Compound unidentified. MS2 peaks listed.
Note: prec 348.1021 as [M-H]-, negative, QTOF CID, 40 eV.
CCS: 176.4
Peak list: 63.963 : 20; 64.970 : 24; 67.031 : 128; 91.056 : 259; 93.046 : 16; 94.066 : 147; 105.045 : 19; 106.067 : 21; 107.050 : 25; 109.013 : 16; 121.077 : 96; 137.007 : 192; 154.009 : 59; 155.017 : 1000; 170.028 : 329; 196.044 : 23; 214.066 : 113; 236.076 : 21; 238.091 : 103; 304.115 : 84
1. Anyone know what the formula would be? C16H19N3O4S
2. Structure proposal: Cc1ccccc1S(=O)(=O)N1CCCC(n2cc(C(=O)O)cn2)C1
